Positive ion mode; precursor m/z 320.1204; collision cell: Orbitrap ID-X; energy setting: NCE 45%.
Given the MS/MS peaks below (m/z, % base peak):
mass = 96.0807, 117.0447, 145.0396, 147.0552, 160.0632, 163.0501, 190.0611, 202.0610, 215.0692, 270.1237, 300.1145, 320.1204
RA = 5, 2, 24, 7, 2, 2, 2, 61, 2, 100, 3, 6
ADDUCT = [M+H]+
FORMULA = C16H15F2N3O2
SMILES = O=C(c1cc2ccncc2c(=O)[nH]1)N1CCC2(CC1)CC2(F)F
